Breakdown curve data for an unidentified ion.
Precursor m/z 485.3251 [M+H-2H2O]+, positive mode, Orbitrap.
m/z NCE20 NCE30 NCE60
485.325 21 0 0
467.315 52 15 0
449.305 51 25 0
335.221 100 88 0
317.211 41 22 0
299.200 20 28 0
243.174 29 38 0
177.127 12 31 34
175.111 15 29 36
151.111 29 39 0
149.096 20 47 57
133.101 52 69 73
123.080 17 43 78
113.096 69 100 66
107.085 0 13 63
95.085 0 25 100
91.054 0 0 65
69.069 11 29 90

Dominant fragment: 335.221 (C20H31O4+) at low energy, 95.085 (C7H11+) at high energy.
formula	C30H48O7
smiles	CC(C)(O)CCC(=O)C(C)(O)C1C(O)CC2(C)C3CC=C4C(CC(O)C(O)C4(C)C)C3(C)C(=O)CC12C
name	Cucurbitacin IIb
